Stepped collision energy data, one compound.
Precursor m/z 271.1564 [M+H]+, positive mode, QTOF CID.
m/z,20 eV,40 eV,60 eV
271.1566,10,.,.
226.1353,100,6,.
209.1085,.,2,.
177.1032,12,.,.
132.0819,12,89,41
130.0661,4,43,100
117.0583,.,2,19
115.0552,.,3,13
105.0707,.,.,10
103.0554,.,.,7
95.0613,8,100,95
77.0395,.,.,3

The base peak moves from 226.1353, C14H16N3+, at the lowest energy to 130.0661, C9H8N+, at the highest.
Peak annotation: 226.1353 C14H16N3+; 177.1032 C10H13N2O+; 132.0819 C9H10N+; 130.0661 C9H8N+; 117.0583 C8H7N+; 115.0552 C9H7+; 95.0613 C5H7N2+. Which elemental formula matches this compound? C15H18N4O. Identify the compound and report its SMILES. Cc1c[nH]nc1CN1Cc2ccccc2CC1C(N)=O.
